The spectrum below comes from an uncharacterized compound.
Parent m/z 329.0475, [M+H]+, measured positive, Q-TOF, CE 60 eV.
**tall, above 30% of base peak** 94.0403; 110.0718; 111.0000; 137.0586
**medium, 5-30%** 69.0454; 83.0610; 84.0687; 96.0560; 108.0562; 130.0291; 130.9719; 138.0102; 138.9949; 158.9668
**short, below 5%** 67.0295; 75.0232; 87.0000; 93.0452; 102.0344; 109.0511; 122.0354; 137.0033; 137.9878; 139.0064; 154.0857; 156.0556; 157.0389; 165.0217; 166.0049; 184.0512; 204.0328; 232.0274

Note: [M+H]+ assumed; M = 329.0475 - 1.0073 = 328.0402 Da.
Formula: C12H13ClN4O3S, +1.6 ppm, RDBE 8 (one of 109 candidates at 10 ppm).
Reading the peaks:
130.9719 C5H4ClS+, loss of C7H10N4O3
111.0000 C6H4Cl+, loss of C6H10N4O3S
110.0718 C5H8N3+, loss of C7H6ClNO3S
108.0562 C5H6N3+, loss of C7H8ClNO3S
94.0403 C4H4N3+, loss of C8H10ClNO3S
Fragment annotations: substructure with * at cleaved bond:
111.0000 *c1cccc(Cl)c1
110.0718 *Nc1cn(CC)nc1*
108.0562 *Nc1cn(CC)nc1*
The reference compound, CCn1cc(NS(=O)(=O)c2cccc(Cl)c2)c(C(N)=O)n1, has the formula C12H13ClN4O3S.
